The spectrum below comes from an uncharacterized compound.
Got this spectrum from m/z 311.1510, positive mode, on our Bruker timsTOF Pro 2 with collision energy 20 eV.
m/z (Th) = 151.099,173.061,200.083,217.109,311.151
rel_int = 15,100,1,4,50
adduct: [M+H]+
formula: C17H18N4O2
smiles: c1ccc(Oc2ccc(CNC3CCc4ncnn4C3)o2)cc1
